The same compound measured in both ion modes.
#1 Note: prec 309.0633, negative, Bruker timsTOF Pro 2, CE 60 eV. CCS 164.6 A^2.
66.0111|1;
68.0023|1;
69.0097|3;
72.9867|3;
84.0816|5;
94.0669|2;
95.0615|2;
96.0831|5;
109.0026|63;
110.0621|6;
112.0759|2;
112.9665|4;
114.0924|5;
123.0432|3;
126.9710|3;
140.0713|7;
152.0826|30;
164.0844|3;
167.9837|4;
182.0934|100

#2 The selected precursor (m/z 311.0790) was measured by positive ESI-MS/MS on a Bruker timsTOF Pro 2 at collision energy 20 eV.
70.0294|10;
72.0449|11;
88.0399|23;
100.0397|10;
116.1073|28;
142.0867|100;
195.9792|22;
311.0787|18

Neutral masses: 310.0706 from 309.0633 as [M-H]-; 310.0717 from 311.0790 as [M+H]+.
Formula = C10H13F3N4O2S
Fragments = from the [M+H]+ precursor, 195.9792 C4HF3N3OS+; 142.0867 C7H12NO2+; 116.1073 C6H14NO+; 88.0399 C3H6NO2+; 72.0449 C3H6NO+
Smiles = CCC1COCCN1C(=O)Nc1nnc(C(F)(F)F)s1
